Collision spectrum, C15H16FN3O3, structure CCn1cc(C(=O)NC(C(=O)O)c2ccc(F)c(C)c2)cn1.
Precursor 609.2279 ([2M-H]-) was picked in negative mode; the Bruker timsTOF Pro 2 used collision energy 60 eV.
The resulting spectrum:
intense	95.0624
moderate	95.0596 [C5H7N2-] 67.0313 219.0934
CCS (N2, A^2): 239.7
